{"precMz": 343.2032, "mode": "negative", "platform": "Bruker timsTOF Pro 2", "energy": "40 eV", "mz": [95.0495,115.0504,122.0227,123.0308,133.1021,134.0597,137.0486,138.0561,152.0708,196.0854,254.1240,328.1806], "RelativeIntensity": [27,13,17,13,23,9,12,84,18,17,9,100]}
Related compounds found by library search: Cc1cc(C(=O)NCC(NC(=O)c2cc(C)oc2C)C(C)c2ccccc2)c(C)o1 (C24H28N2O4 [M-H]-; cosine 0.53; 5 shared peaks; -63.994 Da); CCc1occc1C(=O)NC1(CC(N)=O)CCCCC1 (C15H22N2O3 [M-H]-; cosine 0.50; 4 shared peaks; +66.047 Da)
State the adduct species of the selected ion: [M-H]-
Neutral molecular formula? C20H28N2O3
Peak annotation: 328.1806 C19H24N2O3-; 196.0854 C9H12N2O3-; 152.0708 C8H10NO2-; 138.0561 C7H8NO2-; 133.1021 C10H13-; 122.0227 C6H4NO2-; 115.0504 C4H7N2O2-; 95.0495 C6H7O-
Structure, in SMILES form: C(CO)(CNC(=O)c1cc(C)oc1C)NCc1c(C)cc(C)cc1C
